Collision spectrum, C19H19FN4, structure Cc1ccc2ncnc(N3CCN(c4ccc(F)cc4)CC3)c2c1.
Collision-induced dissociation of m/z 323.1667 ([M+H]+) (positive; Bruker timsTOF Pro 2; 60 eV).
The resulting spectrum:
- Intense, 30-100%: 91.0546	145.0766 [C9H9N2+]	159.0922 [C10H11N2+]
- Moderate, 5-30%: 95.0295 [C6H4F+]	109.0450 [C7H6F+]	115.0544 [C9H7+]	116.0501 [C8H6N+]	117.0578	118.0655 [C8H8N+]	122.0405 [C7H5FN+]	130.0652 [C9H8N+]	142.0657 [C10H8N+]	143.0624 [C9H7N2+]	144.0686 [C9H8N2+]	157.0633 [C9H7N3+]	158.0843 [C10H10N2+]	170.0717 [C10H8N3+]	172.0873 [C10H10N3+]	184.0871 [C11H10N3+]	186.1033 [C11H12N3+]
CCS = 180.5
